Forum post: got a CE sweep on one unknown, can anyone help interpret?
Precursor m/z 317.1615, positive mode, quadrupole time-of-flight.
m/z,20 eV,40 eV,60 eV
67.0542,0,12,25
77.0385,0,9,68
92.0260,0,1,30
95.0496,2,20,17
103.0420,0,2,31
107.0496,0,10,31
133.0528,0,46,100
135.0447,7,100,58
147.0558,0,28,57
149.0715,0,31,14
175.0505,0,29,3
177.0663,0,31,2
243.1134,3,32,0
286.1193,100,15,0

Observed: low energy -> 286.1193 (C15H16N3O3+) base peak; high energy -> 133.0528 (C6H5N4+) base peak.
Q: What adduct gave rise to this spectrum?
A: [M+H]+
Q: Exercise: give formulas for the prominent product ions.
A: 286.1193 C15H16N3O3+, 243.1134 C14H15N2O2+, 177.0663 C9H9N2O2+, 175.0505 C9H7N2O2+, 149.0715 C8H9N2O+, 147.0558 C8H7N2O+, 133.0528 C6H5N4+, 107.0496 C7H7O+
Q: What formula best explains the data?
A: C16H20N4O3
Q: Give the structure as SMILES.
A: CNC(=O)C1CCCC1Nc1nnc(-c2ccc(OC)cc2)o1
Q: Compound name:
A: 2-{[5-(4-methoxyphenyl)-1,3,4-oxadiazol-2-yl]amino}-N-methylcyclopentane-1-carboxamide
